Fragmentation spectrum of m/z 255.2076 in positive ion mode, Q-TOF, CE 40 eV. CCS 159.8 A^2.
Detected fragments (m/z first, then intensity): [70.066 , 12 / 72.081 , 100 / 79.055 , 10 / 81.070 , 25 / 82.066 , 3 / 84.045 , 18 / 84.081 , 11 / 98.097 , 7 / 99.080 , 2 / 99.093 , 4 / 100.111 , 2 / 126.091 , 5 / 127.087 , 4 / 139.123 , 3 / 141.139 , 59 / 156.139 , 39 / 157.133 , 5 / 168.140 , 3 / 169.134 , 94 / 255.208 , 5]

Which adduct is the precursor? [M+H]+
What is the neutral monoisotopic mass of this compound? 254.1994
Assign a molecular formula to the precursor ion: C14H27N2O2+
Which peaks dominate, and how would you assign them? 169.134 C9H17N2O+; 156.139 C9H18NO+; 141.139 C8H17N2+; 81.070 C6H9+; 72.081 C4H10N+
m/z 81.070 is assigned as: C6H9+
Q: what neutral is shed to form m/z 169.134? C5H10O
Any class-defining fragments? 70.066 = pyrrolinium (proline/pyrrolidine immonium)
Neutral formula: C14H26N2O2
Sum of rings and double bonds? 3
Annotated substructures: lactam; tertiary amine
Propose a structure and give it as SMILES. CC(C)N1CCC(N(C)CC2CCCOC2)C1=O
Exam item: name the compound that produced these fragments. 3-{methyl[(oxan-3-yl)methyl]amino}-1-(propan-2-yl)pyrrolidin-2-one
